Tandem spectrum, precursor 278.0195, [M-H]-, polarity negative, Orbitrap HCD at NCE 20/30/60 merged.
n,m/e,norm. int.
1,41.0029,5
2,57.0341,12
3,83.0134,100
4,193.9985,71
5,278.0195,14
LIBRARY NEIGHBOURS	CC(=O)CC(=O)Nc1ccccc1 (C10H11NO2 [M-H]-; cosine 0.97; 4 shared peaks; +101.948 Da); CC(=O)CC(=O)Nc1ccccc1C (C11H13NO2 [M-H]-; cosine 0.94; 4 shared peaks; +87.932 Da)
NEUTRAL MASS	279.0274
FORMULA	C11H9ClF3NO2
FRAGMENTS	193.9985 C7H4ClF3N-; 83.0134 C4H3O2-; 57.0341 C3H5O-
CLASS	Benzenoids > Benzene and substituted derivatives > Trifluoromethylbenzenes
SMILES	CC(=O)CC(=O)Nc1ccc(Cl)c(C(F)(F)F)c1
NAME	Fasentin
